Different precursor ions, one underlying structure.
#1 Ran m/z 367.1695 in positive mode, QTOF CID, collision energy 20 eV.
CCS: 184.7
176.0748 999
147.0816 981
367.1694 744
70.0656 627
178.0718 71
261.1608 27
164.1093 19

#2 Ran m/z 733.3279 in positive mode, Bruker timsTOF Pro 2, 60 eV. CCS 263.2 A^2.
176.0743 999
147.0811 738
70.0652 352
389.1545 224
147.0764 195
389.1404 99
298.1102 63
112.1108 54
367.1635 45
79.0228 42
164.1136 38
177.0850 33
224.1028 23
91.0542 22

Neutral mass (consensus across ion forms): 366.1622 from 367.1695 as [M+H]+; 366.1603 from 733.3279 as [2M+H]+
formula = C18H26N2O4S
fragments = from the [M+H]+ precursor, 176.0748 C7H14NO2S+; 147.0816 C10H11O+; 70.0656 C4H8N+
smiles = CCCS(=O)(=O)N1CCCC1C(=O)NCCc1ccc2c(c1)CCO2
